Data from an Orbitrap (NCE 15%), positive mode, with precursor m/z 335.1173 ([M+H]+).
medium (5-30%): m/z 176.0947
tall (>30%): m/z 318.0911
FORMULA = C15H18N4O3S
NEUTRAL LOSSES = H3N (ammonia) to 318.0911
SMILES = CCn1cc(S(=O)(=O)N2CCCc3c(C(N)=O)cccc32)cn1
